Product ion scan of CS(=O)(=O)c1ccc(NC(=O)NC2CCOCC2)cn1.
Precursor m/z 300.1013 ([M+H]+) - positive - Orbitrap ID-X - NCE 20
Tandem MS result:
strong (>30%): 102.091 173.038 199.017 300.101
medium (5-30%): 85.065 216.044
weak (<5%): 67.054
